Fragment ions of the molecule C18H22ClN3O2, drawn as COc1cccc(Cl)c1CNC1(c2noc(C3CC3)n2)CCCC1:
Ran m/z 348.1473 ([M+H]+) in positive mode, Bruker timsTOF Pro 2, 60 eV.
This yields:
125.0158 100
89.0392 17
99.0001 9
155.0260 8
91.0545 6
127.0314 4
